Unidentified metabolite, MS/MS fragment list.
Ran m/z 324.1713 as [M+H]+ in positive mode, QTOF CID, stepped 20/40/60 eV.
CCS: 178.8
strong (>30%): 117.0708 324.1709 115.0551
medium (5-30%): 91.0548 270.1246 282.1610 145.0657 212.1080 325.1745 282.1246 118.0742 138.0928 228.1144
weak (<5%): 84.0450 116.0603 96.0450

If [M+H]+ is correct, the neutral compound is 324.1713 - 1.0073 = 323.1640 Da.
Searched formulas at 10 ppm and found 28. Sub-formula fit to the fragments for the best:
C12H21N9S -0.1 ppm, 88%
C19H21N3O2 +2.0 ppm, 94%
C17H26NO3P -3.1 ppm, 87%
C12H18FN9O +6.8 ppm, 94%
Rather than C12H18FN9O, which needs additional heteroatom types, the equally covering C19H21N3O2 is selected (+2.0 ppm, RDBE 11).
How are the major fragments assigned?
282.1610 C17H20N3O+, loss of C2H2O
282.1246 C16H16N3O2+, loss of C3H6
270.1246 C15H16N3O2+, loss of C4H6
212.1080 C14H14NO+, loss of C5H8N2O
117.0708 C9H9+, loss of C10H13N3O2
115.0551 C9H7+, loss of C10H15N3O2
91.0548 C7H7+, loss of C12H15N3O2
Here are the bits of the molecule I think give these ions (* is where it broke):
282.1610 *C(CN(*)CC1CC1)c1noc(C2(c3ccccc3)CC2)n1
282.1246 *CN1CC(c2noc(C3(c4ccccc4)CC3)n2)CC1=O
270.1246 *N1CC(c2noc(C3(c4ccccc4)CC3)n2)CC1=O
117.0708 *C1(c2ccccc2)CC1
ID: C1(=O)CC(c2noc(C3(c4ccccc4)CC3)n2)CN1CC1CC1  FORMULA: C19H21N3O2
